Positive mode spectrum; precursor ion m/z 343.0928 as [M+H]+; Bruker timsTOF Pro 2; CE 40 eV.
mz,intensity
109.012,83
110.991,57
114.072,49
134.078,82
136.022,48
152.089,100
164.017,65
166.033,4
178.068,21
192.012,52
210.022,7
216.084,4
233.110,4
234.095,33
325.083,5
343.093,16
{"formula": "C15H16F2N2O3S", "smiles": "O=C(Cc1coc(-c2cccs2)n1)N1CCC(O)(C(F)F)CC1"}
